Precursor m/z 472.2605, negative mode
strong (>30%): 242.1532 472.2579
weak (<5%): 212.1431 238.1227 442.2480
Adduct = [M-H]-
Candidate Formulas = C29H35N3O3 (-0.1 ppm), C19H44N3O6PS (-2.3 ppm), C27H40NO4P (-3.6 ppm); 57 CHNOPSFCl formulas within 5 ppm
Formula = C29H35N3O3
Precursor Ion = C29H34N3O3-
Smiles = c1cccc(CN2CC(CNC(=O)CC3(CC)OCCc4c3[nH]c3c(CC)cccc43)CC2=O)c1
Instrument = Orbitrap ID-X
Collision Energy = NCE 20%
